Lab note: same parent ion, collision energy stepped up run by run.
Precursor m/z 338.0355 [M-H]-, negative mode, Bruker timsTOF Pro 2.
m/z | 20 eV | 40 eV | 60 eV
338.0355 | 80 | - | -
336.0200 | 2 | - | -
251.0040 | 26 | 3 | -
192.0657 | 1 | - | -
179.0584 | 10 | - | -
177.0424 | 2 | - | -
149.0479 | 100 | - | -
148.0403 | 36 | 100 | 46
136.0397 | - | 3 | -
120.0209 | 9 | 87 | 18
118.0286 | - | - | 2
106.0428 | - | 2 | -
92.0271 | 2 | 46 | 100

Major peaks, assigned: 251.0040 C13H9Cl2O-; 149.0479 C8H7NO2-; 148.0403 C8H6NO2-. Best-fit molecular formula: C16H15Cl2NO3. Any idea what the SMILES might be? O=C(NCCO)c1ccc(OCc2ccc(Cl)c(Cl)c2)cc1.
